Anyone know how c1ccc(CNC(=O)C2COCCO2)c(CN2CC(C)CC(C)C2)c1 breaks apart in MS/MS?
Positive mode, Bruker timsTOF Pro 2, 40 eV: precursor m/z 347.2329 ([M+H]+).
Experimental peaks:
87.0442|31 [C4H7O2+], 91.0543|3 [C7H7+], 93.0702|6 [C7H9+], 105.0702|10 [C8H9+], 114.1284|3 [C7H16N+], 118.0655|3 [C8H8N+], 120.0814|100 [C8H10N+], 146.0608|5 [C9H8NO+], 161.0968|9, 216.1751|7 [C15H22N+], 234.1130|13 [C13H16NO3+], 347.2327|7 [C20H31N2O3+]
